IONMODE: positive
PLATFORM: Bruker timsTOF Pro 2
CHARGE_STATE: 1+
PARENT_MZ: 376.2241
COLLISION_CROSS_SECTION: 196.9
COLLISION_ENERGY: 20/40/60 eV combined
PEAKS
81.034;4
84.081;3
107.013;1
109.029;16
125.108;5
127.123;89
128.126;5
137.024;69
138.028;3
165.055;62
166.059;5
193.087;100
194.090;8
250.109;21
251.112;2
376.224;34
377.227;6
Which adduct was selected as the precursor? [M+H]+
Calculate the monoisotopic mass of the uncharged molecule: 375.2158
Write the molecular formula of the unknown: C20H29N3O4
Rings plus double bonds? 8
Suggested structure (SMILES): CCOc1ccc(C(=O)NCC(=O)N2CCN3CCCC3C2)cc1OCC
Name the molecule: 3,4-diethoxy-N-(2-{octahydropyrrolo[1,2-a]pyrazin-2-yl}-2-oxoethyl)benzamide
